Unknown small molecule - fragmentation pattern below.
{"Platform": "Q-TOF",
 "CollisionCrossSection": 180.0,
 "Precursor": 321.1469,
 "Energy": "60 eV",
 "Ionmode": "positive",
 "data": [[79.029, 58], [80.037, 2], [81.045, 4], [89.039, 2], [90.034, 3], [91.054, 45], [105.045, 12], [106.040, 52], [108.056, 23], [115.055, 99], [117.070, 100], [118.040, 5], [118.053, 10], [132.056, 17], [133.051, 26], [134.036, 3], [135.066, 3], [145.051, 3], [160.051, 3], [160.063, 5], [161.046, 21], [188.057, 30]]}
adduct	[M+H]+
neutral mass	320.1386
precursor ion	C17H17N6O+
fragments	117.070 C9H9+; 115.055 C9H7+; 79.029 C4H3N2+
diagnostic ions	91.054 = benzyl/tropylium
formula	C17H16N6O
rdbe	13
groups	urea, benzene ring, pyrazole, pyrimidine
smiles	O=C(Nc1cnn(-c2ncccn2)c1)NC1CCc2ccccc21
